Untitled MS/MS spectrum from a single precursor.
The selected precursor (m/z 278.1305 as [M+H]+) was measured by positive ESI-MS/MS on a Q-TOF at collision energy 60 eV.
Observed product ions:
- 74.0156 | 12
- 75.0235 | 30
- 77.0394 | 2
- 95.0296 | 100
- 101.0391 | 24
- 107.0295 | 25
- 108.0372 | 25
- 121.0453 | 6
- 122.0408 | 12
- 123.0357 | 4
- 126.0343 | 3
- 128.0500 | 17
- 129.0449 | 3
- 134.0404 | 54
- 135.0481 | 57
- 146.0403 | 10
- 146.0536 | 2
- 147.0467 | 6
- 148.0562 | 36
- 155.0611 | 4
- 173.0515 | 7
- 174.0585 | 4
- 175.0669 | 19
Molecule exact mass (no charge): 277.1227
Formula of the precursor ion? C14H17FN3O2+
Can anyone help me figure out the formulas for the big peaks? 175.0669 C10H8FN2+; 146.0403 C9H5FN+; 128.0500 C9H6N+; 95.0296 C6H4F+; 75.0235 C6H3+
Q: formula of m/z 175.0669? C10H8FN2+
If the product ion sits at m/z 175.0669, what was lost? C4H9NO2
Which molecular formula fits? C14H16FN3O2
Rings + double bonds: 8
Which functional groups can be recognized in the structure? carboxylic acid; tertiary amine; benzene ring; pyrazole; aryl fluoride
What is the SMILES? n1(-c2cccc(F)c2)ccc(CN(C)CCC(=O)O)n1
What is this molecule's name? 3-({[1-(3-fluorophenyl)-1H-pyrazol-3-yl]methyl}(methyl)amino)propanoic acid
